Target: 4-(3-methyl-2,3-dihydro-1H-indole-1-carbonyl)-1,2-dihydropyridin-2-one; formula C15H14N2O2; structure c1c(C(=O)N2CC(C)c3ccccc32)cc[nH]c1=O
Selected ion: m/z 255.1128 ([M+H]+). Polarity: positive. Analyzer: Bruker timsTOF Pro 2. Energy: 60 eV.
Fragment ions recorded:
118.0655 = 417 [C8H8N+]; 117.0579 = 189 [C8H7N+]; 115.0546 = 106 [C9H7+]; 95.0367 = 999 [C5H5NO+]; 91.0543 = 239 [C7H7+]; 77.0260 = 463 [C5H3N+]; 76.0181 = 84 [C5H2N+]
